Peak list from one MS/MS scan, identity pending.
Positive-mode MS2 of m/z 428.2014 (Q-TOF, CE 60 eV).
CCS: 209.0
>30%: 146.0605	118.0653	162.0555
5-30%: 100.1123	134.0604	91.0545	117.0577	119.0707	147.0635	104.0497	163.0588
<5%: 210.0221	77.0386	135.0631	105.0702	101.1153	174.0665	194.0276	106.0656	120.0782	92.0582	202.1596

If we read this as [M+H]+, the neutral should be 428.2014 - 1.0073 = 427.1941 Da.
Elemental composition C23H29N3O3S (+2.7 ppm, RDBE 11), picked from 121 formulas within 10 ppm.
Major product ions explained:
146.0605 C9H8NO+, loss of C14H22N2O2S
134.0604 C8H8NO+, loss of C15H22N2O2S
118.0653 C8H8N+, loss of C15H22N2O3S
100.1123 C6H14N+, loss of C17H16N2O3S
91.0545 C7H7+, loss of C16H23N3O3S; benzyl/tropylium
Substructures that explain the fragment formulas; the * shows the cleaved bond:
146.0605 *c1ccc2c(c1)CCC(=O)N2
118.0653 *NCC(*)c1ccccc1
100.1123 *N1CCC(C)CC1
91.0545 *C(*)c1ccccc1
The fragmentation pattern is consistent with CC1CCN(C(CNS(=O)(=O)c2ccc3c(c2)CCC(=O)N3)c2ccccc2)CC1, formula C23H29N3O3S.
